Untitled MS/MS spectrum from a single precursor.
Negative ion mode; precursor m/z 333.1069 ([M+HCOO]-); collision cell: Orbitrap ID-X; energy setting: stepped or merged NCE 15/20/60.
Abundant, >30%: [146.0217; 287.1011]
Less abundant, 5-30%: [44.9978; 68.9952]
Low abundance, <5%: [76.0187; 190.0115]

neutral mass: 288.1086
precursor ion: C14H16F3N2O4-
fragments: 287.1011 C13H14F3N2O2-; 146.0217 C6H3F3N-; 76.0187 C5H2N-; 68.9952 CF3-
neutral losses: CH2O2 (formic acid from the adduct) to 287.1011
formula: C13H15F3N2O2
rdbe: 6
groups: amide; pyridine; trifluoromethyl
smiles: C1COCC(CNC(=O)c2ccc(C(F)(F)F)nc2)C1
